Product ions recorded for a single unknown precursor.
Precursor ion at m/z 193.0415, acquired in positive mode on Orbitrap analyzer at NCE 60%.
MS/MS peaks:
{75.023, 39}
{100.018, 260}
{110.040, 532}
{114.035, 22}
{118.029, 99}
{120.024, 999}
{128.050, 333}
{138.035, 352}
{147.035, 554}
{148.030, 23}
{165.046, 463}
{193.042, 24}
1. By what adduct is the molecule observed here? [M+H]+
2. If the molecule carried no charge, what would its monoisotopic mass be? 192.0335
3. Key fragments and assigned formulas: 165.046 C8H6FN2O+, 147.035 C8H4FN2+
4. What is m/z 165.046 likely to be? C8H6FN2O+
5. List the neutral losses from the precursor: CO (carbon monoxide) to 165.046; CH2O2 (formic acid (or H2O + CO)) to 147.035
6. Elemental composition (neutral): C9H5FN2O2
7. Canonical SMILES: O=C(O)c1ccnc2cc(F)cnc12
8. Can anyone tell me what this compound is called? 7-fluoro-1,5-naphthyridine-4-carboxylic acid
